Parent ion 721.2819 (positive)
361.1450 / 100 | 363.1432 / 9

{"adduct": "[2M+H]+", "neutral_mass": "360.1368", "formula": "C16H20N6O2S", "instrument": "Bruker timsTOF Pro 2", "collision_energy": "40 eV", "ccs": "272.2"}
